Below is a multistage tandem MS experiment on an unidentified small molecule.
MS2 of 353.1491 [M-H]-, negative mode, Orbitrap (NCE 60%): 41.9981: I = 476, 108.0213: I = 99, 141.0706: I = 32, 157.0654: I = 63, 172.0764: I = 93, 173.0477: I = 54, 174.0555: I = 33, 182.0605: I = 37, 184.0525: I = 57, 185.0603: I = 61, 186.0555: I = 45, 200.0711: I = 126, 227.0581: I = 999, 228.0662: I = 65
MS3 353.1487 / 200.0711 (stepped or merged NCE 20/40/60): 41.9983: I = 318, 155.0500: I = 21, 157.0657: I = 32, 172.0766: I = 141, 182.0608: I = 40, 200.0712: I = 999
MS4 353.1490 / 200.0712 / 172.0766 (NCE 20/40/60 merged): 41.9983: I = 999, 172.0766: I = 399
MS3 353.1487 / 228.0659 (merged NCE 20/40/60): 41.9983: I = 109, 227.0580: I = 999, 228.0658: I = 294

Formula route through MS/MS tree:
C20H21N2O4-, minus C8H11NO2 gives C12H10NO2-, minus CO gives C11H10NO-
C20H21N2O4-, minus C7H11NO gives C13H10NO3-
Elemental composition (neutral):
C20H22N2O4
Molecule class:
Biphenyls and derivatives
In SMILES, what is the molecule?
NC(=O)c1cccc(-c2cc(OC(=O)NC3CCCCC3)ccc2O)c1
